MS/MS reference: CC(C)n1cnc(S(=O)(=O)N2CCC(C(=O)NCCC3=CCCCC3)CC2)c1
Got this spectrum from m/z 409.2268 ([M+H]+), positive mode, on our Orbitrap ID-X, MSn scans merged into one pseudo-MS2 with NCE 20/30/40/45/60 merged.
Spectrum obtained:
[409.2264,100.0] = C20H33N4O3S+ / [256.1114,53.5] = C11H18N3O2S+ / [191.0483,48.8] = C6H11N2O3S+ / [202.0644,34.3] = C7H12N3O2S+ / [284.1065,29.2] = C12H18N3O3S+ / [67.0541,23.6] = C5H7+ / [301.1330,21.8] = C12H21N4O3S+ / [149.0014,19.1] / [109.1011,11.6] = C8H13+ / [160.0174,11.0] = C4H6N3O2S+ / [159.0586,10.7] = C6H11N2OS+ / [82.0650,9.7] = C5H8N+ / [70.0650,9.4] = C4H8N+ / [157.0429,7.7] = C6H9N2OS+ / [141.0480,7.3] / [43.0542,6.8] = C3H7+ / [111.0915,5.7] = C6H11N2+ / [173.0379,5.2] = C6H9N2O2S+ / [67.0290,4.7] = C3H3N2+ / [313.1329,4.5] = C13H21N4O3S+
